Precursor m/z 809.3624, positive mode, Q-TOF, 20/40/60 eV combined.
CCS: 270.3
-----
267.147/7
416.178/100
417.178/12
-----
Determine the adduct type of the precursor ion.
[2M+Na]+
Empirical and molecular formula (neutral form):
C23H27N3OS
What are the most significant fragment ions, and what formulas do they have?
416.178 C23H27N3NaOS+; 267.147 C15H20N2NaO+
Report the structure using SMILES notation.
Cc1cccc(C(=O)N2CCCN(C(C)Cc3nc4ccccc4s3)CC2)c1
